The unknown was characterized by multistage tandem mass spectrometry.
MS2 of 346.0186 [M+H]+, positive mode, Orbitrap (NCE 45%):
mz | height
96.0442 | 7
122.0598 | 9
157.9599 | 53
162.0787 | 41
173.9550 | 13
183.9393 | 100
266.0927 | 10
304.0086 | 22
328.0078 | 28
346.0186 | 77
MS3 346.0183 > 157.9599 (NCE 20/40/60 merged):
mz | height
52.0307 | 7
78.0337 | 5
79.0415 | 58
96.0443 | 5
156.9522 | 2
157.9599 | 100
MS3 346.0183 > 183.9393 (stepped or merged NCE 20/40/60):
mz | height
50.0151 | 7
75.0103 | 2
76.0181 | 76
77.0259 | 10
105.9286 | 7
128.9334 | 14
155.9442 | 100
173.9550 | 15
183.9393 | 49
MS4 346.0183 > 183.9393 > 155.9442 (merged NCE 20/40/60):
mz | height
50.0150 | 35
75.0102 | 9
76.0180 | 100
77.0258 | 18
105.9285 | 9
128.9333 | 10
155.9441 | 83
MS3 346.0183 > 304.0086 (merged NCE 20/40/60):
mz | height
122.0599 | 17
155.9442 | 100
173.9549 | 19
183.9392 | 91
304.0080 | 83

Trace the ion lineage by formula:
C15H13BrN3O2+ -(C10H8N2O2)-> C5H5BrN+
C15H13BrN3O2+ -(C9H10N2O)-> C6H3BrNO+ -(CO)-> C5H3BrN+
C15H13BrN3O2+ -(C2H2O)-> C13H11BrN3O+
formula: C15H12BrN3O2
smiles: O=C1CCc2cc(NC(=O)c3cncc(Br)c3)ccc2N1
name: 5-BROMO-N-(2-OXO-1,2,3,4-TETRAHYDROQUINOLIN-6-YL)PYRIDINE-3-CARBOXAMIDE
